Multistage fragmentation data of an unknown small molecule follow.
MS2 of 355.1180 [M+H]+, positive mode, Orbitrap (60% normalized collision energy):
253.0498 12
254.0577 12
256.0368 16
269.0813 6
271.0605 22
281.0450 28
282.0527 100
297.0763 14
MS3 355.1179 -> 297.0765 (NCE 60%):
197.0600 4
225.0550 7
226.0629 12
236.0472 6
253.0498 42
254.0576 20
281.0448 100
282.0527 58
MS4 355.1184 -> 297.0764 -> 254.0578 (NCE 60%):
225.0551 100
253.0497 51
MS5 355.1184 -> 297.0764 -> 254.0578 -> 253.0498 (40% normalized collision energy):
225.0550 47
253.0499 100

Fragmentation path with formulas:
C20H19O6+ -(C3H6O)-> C17H13O5+ -(C2H3O)-> C15H10O4+ -(H)-> C15H9O4+
Question: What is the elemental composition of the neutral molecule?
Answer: C20H18O6
Question: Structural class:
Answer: Organoheterocyclic compounds > Benzopyrans > 1-benzopyrans
Question: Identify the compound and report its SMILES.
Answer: COc1cccc2oc3cc4c(c(O)c3c(=O)c12)C1CCCC(C)(O4)O1
Question: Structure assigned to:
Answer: Chaetoxanthone B
